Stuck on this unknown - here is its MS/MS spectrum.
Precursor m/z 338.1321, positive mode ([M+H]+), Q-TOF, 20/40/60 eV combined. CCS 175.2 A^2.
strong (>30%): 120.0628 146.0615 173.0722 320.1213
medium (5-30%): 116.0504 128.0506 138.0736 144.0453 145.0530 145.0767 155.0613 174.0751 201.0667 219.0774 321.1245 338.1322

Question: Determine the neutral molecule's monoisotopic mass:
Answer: 337.1238
Question: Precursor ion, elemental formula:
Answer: C16H18F2N3O3+
Question: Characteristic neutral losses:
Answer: H2O (water) to 320.1213
Question: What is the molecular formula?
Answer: C16H17F2N3O3
Question: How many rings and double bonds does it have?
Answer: 9
Question: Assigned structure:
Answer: Cn1nc(CC(=O)N2CC(F)(F)CC2CO)c2ccccc2c1=O
